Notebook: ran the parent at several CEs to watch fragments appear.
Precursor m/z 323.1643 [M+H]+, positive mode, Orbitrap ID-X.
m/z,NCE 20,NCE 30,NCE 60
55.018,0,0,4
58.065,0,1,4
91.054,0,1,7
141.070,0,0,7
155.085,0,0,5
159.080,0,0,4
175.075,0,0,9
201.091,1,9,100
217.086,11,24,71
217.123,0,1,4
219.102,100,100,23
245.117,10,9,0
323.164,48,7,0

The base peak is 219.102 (C13H15O3+) when the collision energy is low and 201.091 (C13H13O2+) when it is high.
- Major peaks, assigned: 245.117 C15H17O3+; 219.102 C13H15O3+; 217.086 C13H13O3+; 201.091 C13H13O2+
- From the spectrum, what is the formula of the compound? C21H22O3
- Output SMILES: O=C1CCCC2=C1C(CCc1ccccc1)C1=C(CCCC1=O)O2
- Identified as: 9-(2-Phenylethyl)-3,4,5,6,7,9-hexahydro-1H-xanthene-1,8(2H)-dione
